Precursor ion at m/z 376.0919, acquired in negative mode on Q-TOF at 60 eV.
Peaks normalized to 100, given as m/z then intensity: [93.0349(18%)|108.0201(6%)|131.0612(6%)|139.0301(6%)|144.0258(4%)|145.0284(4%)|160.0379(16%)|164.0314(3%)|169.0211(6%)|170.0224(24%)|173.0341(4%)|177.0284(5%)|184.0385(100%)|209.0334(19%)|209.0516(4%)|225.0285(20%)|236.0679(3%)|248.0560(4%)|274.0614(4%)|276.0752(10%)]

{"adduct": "[M-H]-", "neutral_mass": "377.0987", "precursor_ion": "C18H13F3N3O3-", "fragments": "276.0752 C14H9F3N3-, 209.0334 C10H4F3N2-, 93.0349 C6H5O-", "formula": "C18H14F3N3O3", "rdbe": "12", "groups": "amide, benzene ring, furan, pyrazole, trifluoromethyl", "smiles": "FC(F)(F)c1cccc(-n2cc(NC(=O)c3occ4c3CCOC4)cn2)c1"}
